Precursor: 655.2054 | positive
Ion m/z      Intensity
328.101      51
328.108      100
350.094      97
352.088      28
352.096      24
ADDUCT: [2M+H]+
FORMULA: C14H18ClN3O4
PRECURSOR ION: C28H37Cl2N6O8+
INSTRUMENT: Bruker timsTOF Pro 2
COLLISION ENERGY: 20 eV
CCS: 230.6
